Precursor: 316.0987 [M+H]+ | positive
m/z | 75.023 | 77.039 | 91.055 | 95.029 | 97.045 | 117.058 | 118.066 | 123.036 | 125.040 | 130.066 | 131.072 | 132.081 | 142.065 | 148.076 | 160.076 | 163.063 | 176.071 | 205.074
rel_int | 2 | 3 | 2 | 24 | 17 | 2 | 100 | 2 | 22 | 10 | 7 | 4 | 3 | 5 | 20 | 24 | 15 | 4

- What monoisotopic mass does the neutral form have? 315.0907
- Formulas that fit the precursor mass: C11H22ClNO5S (+2.2 ppm), C17H14FNO4 (+2.3 ppm), C12H23ClFNOS2 (+6.5 ppm), C8H18ClN5O6 (-10.0 ppm); 53 CHNOPSFCl formulas within 10 ppm
- Best-fit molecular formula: C17H14FNO4
- What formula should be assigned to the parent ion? C17H15FNO4+
- Indicative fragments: 77.039 = phenyl
- Deduced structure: O=C(O)C1CN(C(=O)COc2ccc(F)cc2)c2ccccc21
- What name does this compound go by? 1-[2-(4-fluorophenoxy)acetyl]-2,3-dihydro-1H-indole-3-carboxylic acid
- Which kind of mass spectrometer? Bruker timsTOF Pro 2
- Collision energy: 40 eV
- Collision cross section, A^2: 172.1
